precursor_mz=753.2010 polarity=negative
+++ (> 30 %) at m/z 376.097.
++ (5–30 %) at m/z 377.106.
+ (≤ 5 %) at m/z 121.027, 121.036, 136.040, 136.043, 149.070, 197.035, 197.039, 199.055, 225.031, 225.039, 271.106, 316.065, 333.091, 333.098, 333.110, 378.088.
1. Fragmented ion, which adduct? [2M-H]-
2. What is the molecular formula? C17H19N3O5S
3. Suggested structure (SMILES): CNS(=O)(=O)c1cccc(CNC(=O)NCc2ccc3c(c2)OCO3)c1
4. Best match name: 3-[(1,3-dioxaindan-5-yl)methyl]-1-{[3-(methylsulfamoyl)phenyl]methyl}urea
5. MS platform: Bruker timsTOF Pro 2
6. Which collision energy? 40 eV
7. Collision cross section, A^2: 251.3
